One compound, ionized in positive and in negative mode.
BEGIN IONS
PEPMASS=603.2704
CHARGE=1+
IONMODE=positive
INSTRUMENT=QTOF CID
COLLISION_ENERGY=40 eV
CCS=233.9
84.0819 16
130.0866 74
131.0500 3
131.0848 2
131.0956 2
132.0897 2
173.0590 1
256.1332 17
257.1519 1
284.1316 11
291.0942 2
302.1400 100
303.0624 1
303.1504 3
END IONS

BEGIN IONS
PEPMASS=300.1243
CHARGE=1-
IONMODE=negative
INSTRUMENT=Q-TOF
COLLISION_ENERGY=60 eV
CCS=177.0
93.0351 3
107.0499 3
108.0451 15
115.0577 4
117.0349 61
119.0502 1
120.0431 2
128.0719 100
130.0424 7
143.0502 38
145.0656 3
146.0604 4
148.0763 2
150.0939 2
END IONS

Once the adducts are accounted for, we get 301.1316 from 603.2704 as [2M+H]+, 301.1316 from 300.1243 as [M-H]-.
Question: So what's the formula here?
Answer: C17H19NO4
Question: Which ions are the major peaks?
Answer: from the [M-H]- precursor, 143.0502 C10H7O-, 130.0424 C9H6O-, 128.0719 C6H10NO2-, 117.0349 C8H5O-, 108.0451 C6H6NO-
Question: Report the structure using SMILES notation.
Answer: O=C(O)C1CCCCN1C(=O)CCc1cc2ccccc2o1
